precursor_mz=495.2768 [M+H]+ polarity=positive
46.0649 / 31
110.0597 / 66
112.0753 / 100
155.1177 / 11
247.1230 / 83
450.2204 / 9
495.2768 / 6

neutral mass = 494.2682
formula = C31H34N4O2
fragments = 450.2204 C29H28N3O2+, 247.1230 C17H15N2+, 155.1177 C8H15N2O+, 110.0597 C6H8NO+, 46.0649 C2H8N+
groups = amide, secondary amine, benzene ring, pyrazole
smiles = CCC(=C(c1ccc(OCCNCC=CC(=O)N(C)C)cc1)c1ccc2[nH]ncc2c1)c1ccccc1
instrument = Orbitrap ID-X
collision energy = NCE 20
